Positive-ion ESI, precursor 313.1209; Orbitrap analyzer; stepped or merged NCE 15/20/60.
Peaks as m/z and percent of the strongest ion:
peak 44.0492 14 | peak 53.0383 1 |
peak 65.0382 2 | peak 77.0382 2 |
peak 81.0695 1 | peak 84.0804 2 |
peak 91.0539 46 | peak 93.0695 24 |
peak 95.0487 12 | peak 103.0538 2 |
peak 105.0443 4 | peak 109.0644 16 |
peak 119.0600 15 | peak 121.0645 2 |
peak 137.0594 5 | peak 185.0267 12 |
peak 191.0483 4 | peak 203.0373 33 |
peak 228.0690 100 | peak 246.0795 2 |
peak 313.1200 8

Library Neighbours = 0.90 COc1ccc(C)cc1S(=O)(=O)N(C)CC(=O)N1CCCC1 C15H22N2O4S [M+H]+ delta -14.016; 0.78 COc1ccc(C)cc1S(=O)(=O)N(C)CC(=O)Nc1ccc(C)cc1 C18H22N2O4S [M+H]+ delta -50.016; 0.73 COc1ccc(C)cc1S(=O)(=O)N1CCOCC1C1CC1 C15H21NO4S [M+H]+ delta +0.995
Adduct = [M+H]+
Neutral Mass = 312.1144
Formula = C14H20N2O4S
Precursor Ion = C14H21N2O4S+
Groups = amide, methoxy, sulfonamide, benzene ring
Smiles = COc1ccc(C)cc1S(=O)(=O)N(C)CC(=O)NC1CC1
